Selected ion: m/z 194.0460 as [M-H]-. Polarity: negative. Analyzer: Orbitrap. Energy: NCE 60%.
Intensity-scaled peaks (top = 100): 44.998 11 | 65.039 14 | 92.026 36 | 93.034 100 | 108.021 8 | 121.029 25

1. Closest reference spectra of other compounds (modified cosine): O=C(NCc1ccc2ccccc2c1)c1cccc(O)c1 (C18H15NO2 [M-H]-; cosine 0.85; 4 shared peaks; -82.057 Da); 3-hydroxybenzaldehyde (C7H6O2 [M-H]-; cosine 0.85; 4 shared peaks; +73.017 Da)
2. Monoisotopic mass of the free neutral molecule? 195.0532
3. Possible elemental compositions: C9H9NO4 (+0.6 ppm), C7H11F2NOS (+1.7 ppm)
4. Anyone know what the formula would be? C9H9NO4
5. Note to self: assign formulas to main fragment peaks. 121.029 C7H5O2-; 93.034 C6H5O-; 92.026 C6H4O-
6. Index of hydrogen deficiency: 6
7. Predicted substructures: carboxylic acid, amide, phenol, benzene ring
8. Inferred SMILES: O=C(O)CNC(=O)c1cccc(O)c1
9. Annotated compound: 3-hydroxyhippuric acid
